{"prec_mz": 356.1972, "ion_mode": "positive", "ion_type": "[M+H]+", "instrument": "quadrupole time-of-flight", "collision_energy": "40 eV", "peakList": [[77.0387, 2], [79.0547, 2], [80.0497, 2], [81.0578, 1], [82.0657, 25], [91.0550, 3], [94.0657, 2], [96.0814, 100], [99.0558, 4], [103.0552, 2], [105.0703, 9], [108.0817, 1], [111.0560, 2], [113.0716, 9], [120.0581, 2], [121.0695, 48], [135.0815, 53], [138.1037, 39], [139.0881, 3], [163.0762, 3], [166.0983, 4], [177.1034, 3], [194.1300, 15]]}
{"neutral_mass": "355.1896", "precursor_ion": "C20H26N3O3+", "formula": "C20H25N3O3", "smiles": "CCc1nnc(C23CCC2CCN3C(=O)CCc2cccc(OC)c2)o1"}
